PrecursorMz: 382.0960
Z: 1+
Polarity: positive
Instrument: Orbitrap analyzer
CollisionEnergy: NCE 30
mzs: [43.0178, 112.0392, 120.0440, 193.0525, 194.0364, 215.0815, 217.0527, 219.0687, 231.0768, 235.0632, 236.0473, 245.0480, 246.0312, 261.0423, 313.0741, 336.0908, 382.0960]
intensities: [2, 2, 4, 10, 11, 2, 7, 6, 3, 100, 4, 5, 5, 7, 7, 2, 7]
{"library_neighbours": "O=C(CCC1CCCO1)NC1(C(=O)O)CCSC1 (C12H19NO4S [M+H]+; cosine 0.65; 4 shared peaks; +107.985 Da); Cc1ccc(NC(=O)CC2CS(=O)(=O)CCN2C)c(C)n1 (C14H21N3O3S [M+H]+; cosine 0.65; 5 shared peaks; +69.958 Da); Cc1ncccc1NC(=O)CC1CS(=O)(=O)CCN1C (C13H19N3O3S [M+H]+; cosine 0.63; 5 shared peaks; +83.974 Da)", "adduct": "[M+H]+", "formula": "C20H16ClN3O3", "name": "3-acetyl-1-(3-chloro-2-methylphenyl)-5-phenyl-3a,6a-dihydropyrrolo[3,4-c]pyrazole-4,6(1H,5H)-dione", "smiles": "CC(=O)C1=NN(c2cccc(Cl)c2C)C2C(=O)N(c3ccccc3)C(=O)C12"}
